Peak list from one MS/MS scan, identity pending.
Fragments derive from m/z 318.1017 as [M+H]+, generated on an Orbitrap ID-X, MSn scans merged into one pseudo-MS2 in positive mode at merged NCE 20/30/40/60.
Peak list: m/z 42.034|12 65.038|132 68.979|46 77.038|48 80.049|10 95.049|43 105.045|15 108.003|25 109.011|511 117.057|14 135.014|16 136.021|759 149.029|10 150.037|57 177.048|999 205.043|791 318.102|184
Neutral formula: C14H15N5O2S
Give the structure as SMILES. n1c(N(C)CC(=O)NCc2nc(C)no2)sc2ccccc12
